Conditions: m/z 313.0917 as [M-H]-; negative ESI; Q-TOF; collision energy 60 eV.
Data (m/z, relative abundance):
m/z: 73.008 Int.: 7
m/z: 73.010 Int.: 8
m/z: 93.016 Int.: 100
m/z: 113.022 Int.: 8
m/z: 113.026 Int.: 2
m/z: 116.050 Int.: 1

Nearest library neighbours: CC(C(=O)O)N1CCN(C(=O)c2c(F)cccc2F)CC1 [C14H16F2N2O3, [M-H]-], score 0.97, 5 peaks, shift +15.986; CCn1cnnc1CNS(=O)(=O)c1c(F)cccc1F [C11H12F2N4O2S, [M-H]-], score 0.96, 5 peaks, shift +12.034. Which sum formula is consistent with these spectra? C16H12F2N4O. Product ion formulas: 113.022 C6H3F2-; 73.008 C6H-. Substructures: amide, benzene ring, aryl fluoride. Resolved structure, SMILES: Cn1cnnc1-c1ccccc1NC(=O)c1cc(F)ccc1F.
